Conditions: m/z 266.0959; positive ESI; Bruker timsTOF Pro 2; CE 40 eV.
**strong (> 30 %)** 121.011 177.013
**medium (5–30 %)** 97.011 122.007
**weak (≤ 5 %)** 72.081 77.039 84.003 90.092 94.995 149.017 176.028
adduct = [M+H]+
formula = C12H15N3O2S
smiles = CCN(CCO)C(=O)c1cc(-c2cccs2)n[nH]1
